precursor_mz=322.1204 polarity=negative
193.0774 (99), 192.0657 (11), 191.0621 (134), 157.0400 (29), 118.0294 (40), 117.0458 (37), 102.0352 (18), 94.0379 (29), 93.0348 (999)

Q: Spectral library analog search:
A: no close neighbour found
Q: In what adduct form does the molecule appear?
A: [M-H]-
Q: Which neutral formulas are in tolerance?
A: C11H23ClN5O2P (-0.3 ppm), C18H17N3O3 (+2.1 ppm), C13H23F2N3S2 (-7.6 ppm); 43 CHNOPSFCl formulas within 10 ppm
Q: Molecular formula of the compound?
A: C18H17N3O3
Q: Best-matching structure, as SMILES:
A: CCc1nnc(-c2cccc(NC(=O)COc3ccccc3)c2)o1
Q: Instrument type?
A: Bruker timsTOF Pro 2
Q: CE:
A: 60 eV
Q: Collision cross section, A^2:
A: 185.3
